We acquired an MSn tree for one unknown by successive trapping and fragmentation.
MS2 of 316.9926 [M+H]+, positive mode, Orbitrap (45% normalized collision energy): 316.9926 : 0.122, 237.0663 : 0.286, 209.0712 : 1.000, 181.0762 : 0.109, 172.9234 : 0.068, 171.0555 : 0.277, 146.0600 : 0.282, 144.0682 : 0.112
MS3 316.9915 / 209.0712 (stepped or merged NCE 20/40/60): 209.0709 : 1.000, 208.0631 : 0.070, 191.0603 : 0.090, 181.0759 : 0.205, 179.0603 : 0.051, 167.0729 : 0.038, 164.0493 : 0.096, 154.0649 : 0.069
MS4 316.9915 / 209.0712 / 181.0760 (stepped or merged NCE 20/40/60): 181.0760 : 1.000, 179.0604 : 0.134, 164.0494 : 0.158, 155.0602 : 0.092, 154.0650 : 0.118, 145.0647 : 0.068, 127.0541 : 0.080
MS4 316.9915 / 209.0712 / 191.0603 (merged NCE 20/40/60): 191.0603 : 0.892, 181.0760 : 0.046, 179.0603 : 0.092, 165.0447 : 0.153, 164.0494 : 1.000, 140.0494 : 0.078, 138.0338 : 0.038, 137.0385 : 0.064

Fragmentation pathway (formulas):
C14H10BrN2O2+, minus CHBrO gives C13H9N2O+, minus CO gives C12H9N2+
C14H10BrN2O2+, minus CHBrO gives C13H9N2O+, minus H2O gives C13H7N2+
{"formula": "C14H9BrN2O2", "smiles": "c1cc(NC(=O)c2ccc(Br)o2)c2cccnc2c1"}
